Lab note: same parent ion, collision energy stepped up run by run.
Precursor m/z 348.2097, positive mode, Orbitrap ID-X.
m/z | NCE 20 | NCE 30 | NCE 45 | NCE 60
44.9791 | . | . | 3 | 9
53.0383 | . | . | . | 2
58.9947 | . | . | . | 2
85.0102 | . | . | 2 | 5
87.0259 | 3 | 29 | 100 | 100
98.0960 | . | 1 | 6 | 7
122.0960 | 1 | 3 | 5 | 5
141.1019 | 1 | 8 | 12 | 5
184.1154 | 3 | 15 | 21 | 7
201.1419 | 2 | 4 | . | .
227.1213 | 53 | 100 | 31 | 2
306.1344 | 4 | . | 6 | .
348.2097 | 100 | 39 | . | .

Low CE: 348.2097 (C19H30N3OS+) most intense. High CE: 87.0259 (C4H7S+) most intense.
Name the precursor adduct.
[M+H]+
Write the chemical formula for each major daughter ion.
227.1213 C11H19N2OS+, 184.1154 C10H18NS+, 141.1019 C7H13N2O+, 87.0259 C4H7S+
Which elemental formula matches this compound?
C19H29N3OS
Please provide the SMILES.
Cc1ccc(NC(=O)NCC2CCN(C3CCSC3)CC2)cc1C
